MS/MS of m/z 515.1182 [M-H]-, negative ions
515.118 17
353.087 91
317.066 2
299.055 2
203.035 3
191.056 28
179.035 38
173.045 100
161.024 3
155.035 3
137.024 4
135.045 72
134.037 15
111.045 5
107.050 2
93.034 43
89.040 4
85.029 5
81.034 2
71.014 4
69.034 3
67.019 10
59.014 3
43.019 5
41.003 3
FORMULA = C25H24O12
RDBE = 14
NP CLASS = Shikimates and Phenylpropanoids / Phenylpropanoids (C6-C3)
SMILES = Oc1cc(C=CC(=O)OC2CC(O)(C(=O)O)CC(O)C2OC(=O)C=Cc2ccc(O)c(O)c2)ccc1O
INSTRUMENT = Orbitrap ID-X, MSn scans merged into one pseudo-MS2
COLLISION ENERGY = stepped or merged NCE 20/30/40/60
